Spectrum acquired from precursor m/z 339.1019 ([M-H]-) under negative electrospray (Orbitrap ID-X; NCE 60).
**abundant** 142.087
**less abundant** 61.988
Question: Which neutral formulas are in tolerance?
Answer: C15H20N2O5S (-0.3 ppm), C11H16F4N6S (-0.4 ppm), C23H16O3 (-2.3 ppm), C16H21O6P (+4.7 ppm); 42 CHNOPSFCl formulas within 5 ppm
Question: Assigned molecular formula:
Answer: C15H20N2O5S
Question: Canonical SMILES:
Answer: CS(=O)(=O)c1ccc(NC(=O)N2CCCC(CC(=O)O)C2)cc1
